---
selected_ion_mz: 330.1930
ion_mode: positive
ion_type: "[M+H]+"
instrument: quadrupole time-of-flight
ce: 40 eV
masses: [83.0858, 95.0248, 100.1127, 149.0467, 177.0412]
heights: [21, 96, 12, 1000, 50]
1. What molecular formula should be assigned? C17H23N5O2
2. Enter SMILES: C1CC1CN(C(=O)Cn1ncn2nccc2c1=O)C1CCCCC1
3. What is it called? N-cyclohexyl-N-(cyclopropylmethyl)-2-{4-oxo-4H,5H-pyrazolo[1,5-d][1,2,4]triazin-5-yl}acetamide
